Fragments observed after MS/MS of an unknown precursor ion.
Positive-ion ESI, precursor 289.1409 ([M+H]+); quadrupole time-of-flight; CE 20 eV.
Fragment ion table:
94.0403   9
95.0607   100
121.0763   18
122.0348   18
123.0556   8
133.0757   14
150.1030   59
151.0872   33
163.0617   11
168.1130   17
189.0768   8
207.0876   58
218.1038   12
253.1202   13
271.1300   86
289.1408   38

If [M+H]+ is correct, the neutral compound is 289.1409 - 1.0073 = 288.1336 Da.
There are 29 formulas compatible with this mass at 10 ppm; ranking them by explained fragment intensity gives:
C13H16N6O2 +0.5 ppm, 97%
C12H20N2O6 +5.2 ppm, 88%
C13H24N2OS2 +2.1 ppm, 87%
C11H21N4O3P -5.2 ppm, 83%
Assigned: C13H16N6O2; ppm error +0.5; rings + double bonds 9.
Annotated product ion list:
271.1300 C13H15N6O+, loss of water (H2O)
207.0876 C9H11N4O2+, loss of C4H6N2
151.0872 C8H11N2O+, loss of C5H6N4O
150.1030 C8H12N3+, loss of C5H5N3O2
122.0348 C5H4N3O+, loss of C8H13N3O
121.0763 C7H9N2+, loss of C6H8N4O2
95.0607 C5H7N2+, loss of C8H10N4O2
Fragment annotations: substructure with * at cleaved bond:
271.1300 *CCC(NC(=O)c1nccnc1N)C(*)c1cnn(C)c1
207.0876 *C1OCCC1NC(=O)c1nccnc1N
151.0872 *C1CCOC1c1cnn(C)c1
122.0348 *C(=O)c1nccnc1N
All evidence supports C13H16N6O2 with the connectivity Cn1cc(C2OCCC2NC(=O)c2nccnc2N)cn1.
